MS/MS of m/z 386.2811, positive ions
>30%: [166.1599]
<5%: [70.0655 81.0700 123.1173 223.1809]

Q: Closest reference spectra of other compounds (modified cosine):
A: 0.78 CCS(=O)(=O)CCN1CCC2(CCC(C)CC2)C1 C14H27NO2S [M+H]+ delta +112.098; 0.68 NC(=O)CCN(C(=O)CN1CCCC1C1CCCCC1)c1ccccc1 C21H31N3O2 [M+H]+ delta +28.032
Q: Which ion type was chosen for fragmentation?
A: [M+H]+
Q: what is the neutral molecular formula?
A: C23H35N3O2
Q: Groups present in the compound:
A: amide; tertiary amine; benzene ring; pyrrolidine
Q: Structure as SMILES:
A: Cc1cc(C)c(NC(=O)CNC(=O)CN2CCC3(CCCCCC3)C2)c(C)c1
Q: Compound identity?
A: 2-{2-azaspiro[4.6]undecan-2-yl}-N-{[(2,4,6-trimethylphenyl)carbamoyl]methyl}acetamide
Q: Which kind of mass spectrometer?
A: Bruker timsTOF Pro 2
Q: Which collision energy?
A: 40 eV
Q: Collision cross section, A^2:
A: 208.5
